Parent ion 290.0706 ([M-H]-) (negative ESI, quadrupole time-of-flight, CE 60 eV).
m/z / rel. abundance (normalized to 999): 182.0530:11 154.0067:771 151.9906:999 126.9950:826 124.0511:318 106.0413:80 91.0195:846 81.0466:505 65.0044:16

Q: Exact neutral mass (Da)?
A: 291.0775
Q: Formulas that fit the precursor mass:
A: C14H14ClN3O2 (+1.5 ppm), C11H15ClFN3O3 (-2.5 ppm), C10H12F3N5S (+4.6 ppm), C7H16F2N3O5P (-5.8 ppm); 46 CHNOPSFCl formulas within 10 ppm
Q: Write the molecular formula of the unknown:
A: C14H14ClN3O2
Q: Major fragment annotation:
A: 151.9906 C7H3ClNO-; 126.9950 C6H4ClO-; 91.0195 C6H3O-
Q: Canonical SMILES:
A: Cc1[nH]cnc1C(=O)NC1CCOc2c(Cl)cccc21
